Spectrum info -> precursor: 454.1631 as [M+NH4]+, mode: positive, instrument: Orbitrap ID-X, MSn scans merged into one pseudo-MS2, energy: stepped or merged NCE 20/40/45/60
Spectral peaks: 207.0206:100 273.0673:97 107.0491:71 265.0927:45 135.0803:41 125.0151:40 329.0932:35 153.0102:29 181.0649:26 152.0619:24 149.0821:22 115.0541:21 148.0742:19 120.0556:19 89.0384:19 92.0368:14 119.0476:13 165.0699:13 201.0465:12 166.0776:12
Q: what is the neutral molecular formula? C22H25ClO7. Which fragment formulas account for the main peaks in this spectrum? 329.0932 C19H18ClO3+, 273.0673 C16H14ClO2+, 207.0206 C11H8ClO2+, 181.0649 C13H9O+, 135.0803 C9H11O+, 125.0151 C7H6Cl+, 115.0541 C9H7+, 107.0491 C7H7O+. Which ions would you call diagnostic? 125.0151 = chlorobenzyl, 107.0491 = hydroxybenzyl. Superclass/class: Benzenoids > Benzene and substituted derivatives > Diphenylmethanes. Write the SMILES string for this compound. CCOc1ccc(Cc2cc(C34OCC(CO)(O3)C(O)C(O)C4O)ccc2Cl)cc1. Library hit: Ertugliflozin.
